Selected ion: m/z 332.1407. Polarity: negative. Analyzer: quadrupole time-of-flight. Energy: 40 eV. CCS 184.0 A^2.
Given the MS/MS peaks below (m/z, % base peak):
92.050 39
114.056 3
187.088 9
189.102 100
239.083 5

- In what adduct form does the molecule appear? [M-H]-
- Best-fit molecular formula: C20H19N3O2
- Which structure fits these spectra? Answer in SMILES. O=C(Nc1ccccc1)C1CCCN1C(=O)c1ccc2cc[nH]c2c1
